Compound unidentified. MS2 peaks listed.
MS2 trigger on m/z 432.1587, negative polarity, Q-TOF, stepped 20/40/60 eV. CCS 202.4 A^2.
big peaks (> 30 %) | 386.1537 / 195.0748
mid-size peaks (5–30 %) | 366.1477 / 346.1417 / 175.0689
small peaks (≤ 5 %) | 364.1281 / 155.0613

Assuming [M+HCOO]-, subtracting the adduct gives 432.1587 - 44.9982 = 387.1605 Da for the neutral.
Accurate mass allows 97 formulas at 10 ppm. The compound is C18H24F3N3OS (+3.3 ppm, 7 rings plus double bonds).
Main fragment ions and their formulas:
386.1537 C18H23F3N3OS-, loss of formic acid from the adduct (CH2O2)
155.0613 C10H7N2-, loss of C9H18F3NO3S
Identified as CSC1CCCC(NC(=O)C2CCc3nc(C)nc(C(F)(F)F)c3C2)C1 (molecular formula C18H24F3N3OS).
